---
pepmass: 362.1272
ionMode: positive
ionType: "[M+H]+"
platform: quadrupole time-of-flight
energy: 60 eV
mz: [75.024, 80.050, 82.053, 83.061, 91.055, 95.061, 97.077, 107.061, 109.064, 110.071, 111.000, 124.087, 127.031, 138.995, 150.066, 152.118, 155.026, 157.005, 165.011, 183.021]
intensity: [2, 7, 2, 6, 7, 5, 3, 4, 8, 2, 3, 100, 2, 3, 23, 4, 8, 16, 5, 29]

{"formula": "C18H20ClN3O3", "smiles": "n1c(C2CCC2)cc(NC(=O)Cc2cc(Cl)c3c(c2)OCCO3)n1C"}
